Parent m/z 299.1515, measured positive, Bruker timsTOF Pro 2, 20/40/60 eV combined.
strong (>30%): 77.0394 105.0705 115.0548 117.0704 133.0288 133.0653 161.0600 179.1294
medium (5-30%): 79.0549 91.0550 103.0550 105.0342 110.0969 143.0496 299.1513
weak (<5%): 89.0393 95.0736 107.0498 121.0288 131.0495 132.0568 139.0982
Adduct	[M+H]+
Precursor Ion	C16H19N4O2+
Fragments	161.0600 C10H9O2+, 133.0653 C9H9O+, 133.0288 C8H5O2+, 115.0548 C9H7+, 105.0705 C8H9+
Formula	C16H18N4O2
Smiles	c1ncn(C2CCN(C(=O)c3ccccc3OC3CC3)C2)n1
Name	1-[1-(2-cyclopropoxybenzoyl)pyrrolidin-3-yl]-1H-1,2,4-triazole
